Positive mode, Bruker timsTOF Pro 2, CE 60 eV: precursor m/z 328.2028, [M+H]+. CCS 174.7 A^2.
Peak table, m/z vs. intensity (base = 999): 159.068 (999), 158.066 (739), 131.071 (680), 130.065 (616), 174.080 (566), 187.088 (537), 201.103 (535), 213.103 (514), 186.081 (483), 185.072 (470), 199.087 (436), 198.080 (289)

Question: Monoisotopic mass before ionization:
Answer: 327.1947
Question: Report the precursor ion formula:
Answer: C19H26N3O2+
Question: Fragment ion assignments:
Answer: 201.103 C12H13N2O+, 187.088 C11H11N2O+, 174.080 C10H10N2O+, 159.068 C10H9NO+, 130.065 C9H8N+
Question: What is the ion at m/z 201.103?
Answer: C12H13N2O+
Question: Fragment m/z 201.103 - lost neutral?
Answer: C7H13NO
Question: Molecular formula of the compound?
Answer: C19H25N3O2
Question: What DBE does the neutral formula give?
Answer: 9
Question: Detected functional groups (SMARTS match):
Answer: amide; methoxy; aniline nitrogen; benzene ring; pyridine; piperidine
Question: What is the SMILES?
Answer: COc1cccc2c(N3CCCC(CCC(N)=O)C3)c(C)cnc12
